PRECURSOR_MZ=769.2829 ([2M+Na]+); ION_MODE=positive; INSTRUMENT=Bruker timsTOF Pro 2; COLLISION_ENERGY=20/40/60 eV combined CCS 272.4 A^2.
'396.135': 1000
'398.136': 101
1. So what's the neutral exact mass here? 373.1460
2. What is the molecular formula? C19H23N3O3S
